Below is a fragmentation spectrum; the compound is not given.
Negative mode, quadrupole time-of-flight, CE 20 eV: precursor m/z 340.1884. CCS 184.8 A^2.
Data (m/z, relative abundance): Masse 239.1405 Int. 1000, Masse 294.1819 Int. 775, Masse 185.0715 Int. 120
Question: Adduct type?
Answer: [M+HCOO]-
Question: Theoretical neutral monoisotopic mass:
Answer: 295.1896
Question: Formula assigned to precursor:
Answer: C16H26N3O5-
Question: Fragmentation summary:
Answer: 294.1819 C15H24N3O3-, 239.1405 C12H19N2O3-
Question: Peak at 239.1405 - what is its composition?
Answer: C12H19N2O3-
Question: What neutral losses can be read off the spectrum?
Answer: CH2O2 (formic acid from the adduct) to 294.1819
Question: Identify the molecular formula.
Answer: C15H25N3O3
Question: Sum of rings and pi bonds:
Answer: 5
Question: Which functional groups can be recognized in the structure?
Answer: urea
Question: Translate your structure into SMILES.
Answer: C(CCNC(=O)Nc1c(CC)noc1C)C1CCCCO1
